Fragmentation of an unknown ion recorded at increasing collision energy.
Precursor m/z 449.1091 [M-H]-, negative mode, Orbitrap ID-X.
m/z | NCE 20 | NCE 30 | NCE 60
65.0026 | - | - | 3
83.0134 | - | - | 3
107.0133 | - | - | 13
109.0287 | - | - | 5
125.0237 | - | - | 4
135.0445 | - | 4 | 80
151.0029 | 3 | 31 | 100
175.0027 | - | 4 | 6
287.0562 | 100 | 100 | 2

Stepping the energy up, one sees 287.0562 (C15H11O6-) lose its lead to 151.0029 (C7H3O4-).
Assign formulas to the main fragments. 287.0562 C15H11O6-; 151.0029 C7H3O4-; 135.0445 C8H7O2-; 107.0133 C6H3O2-
Elemental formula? C21H22O11
Identify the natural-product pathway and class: Shikimates and Phenylpropanoids; Flavonoids
Output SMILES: O=C1CC(c2ccc(O)c(O)c2)Oc2cc(OC3OC(CO)C(O)C(O)C3O)cc(O)c21
What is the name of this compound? Eriodictyol-7-O-glucoside
In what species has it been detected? Viscum coloratum, Viscum articulatum and 4 more
